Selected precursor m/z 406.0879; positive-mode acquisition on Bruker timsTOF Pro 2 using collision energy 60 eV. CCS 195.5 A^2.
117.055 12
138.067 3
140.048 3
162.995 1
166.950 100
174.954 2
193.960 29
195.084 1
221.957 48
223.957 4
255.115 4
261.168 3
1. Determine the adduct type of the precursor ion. [M+H]+
2. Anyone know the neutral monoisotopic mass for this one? 405.0800
3. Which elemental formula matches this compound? C17H20BrN5O2
4. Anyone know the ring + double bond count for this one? 10
5. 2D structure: CN(C)Cc1nc(C(C)(C)NC(=O)c2cc3ccc(Br)cc3[nH]2)no1
